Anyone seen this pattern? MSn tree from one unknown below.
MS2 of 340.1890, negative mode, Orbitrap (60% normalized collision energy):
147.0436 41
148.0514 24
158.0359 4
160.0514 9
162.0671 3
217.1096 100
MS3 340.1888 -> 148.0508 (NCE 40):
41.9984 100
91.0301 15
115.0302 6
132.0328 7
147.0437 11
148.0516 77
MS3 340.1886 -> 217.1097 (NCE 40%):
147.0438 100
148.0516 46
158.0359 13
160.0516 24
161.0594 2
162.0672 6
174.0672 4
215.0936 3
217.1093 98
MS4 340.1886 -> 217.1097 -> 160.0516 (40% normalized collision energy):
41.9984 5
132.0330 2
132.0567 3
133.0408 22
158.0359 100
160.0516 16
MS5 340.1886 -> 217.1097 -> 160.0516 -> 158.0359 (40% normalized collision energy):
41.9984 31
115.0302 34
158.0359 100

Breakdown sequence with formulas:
C17H22N7O- -(C10H16N4)-> C7H6N3O-
C17H22N7O- -(C6H9N3)-> C11H13N4O- -(C3H7N)-> C8H6N3O- -(H2)-> C8H4N3O-
Adduct: [M-H]-
Formula: C17H23N7O
Smiles: CC(C)c1n[nH]c(CN2CCN(c3cccc4[nH]c(=O)[nH]c34)CC2)n1
